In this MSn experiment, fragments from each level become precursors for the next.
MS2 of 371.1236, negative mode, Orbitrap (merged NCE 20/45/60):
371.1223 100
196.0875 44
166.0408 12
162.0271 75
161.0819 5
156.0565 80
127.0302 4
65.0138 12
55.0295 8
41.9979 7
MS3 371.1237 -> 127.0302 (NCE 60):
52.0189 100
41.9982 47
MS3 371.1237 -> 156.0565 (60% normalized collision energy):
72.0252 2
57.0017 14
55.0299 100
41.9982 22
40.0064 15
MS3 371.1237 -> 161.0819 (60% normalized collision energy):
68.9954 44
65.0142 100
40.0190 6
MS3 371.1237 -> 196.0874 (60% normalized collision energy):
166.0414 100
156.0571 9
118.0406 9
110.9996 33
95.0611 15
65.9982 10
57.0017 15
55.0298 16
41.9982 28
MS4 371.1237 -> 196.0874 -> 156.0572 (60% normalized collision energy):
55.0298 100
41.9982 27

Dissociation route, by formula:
C15H15F4N6O- -(C7H12F4N4O)-> C8H3N2-
C15H15F4N6O- -(C6H9F4N3O)-> C9H6N3-
PRECURSOR_TYPE: [M-H]-. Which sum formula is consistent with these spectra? C15H16F4N6O. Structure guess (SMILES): Cc1nc(N(C)CC2CN(c3cc(C(F)(F)F)ncn3)C2)[nH]c(=O)c1F.
